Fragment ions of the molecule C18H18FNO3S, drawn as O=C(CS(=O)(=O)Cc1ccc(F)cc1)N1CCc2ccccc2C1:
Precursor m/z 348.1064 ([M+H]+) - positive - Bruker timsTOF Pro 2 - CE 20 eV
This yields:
> 30 %: m/z 109.0454 [C7H6F+]
5–30 %: m/z 134.0969 [C9H12N+], 174.0920, 284.1444, 348.1069 [C18H19FNO3S+]
≤ 5 %: m/z 160.0764, 222.0596
CCS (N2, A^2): 171.4
